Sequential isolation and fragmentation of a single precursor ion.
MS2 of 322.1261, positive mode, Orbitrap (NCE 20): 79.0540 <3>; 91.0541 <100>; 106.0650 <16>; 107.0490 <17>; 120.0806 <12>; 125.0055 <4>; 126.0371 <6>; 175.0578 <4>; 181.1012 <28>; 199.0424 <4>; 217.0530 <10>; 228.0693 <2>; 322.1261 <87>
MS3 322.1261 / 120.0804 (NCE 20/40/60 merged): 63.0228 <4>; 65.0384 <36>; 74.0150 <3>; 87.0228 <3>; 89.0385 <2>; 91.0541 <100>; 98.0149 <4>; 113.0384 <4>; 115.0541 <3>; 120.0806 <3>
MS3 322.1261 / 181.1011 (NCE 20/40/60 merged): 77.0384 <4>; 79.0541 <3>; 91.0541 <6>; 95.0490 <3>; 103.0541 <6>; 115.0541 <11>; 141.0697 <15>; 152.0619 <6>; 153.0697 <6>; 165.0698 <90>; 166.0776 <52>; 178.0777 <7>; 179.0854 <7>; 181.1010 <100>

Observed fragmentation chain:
C20H20NOS+, minus C12H10OS gives C8H10N+
C20H20NOS+, minus C6H7NOS gives C14H13+
Adduct: [M+H]+
Formula: C20H19NOS
Smiles: C(C(=O)N(Cc1ccccc1)Cc1ccccc1)c1cccs1
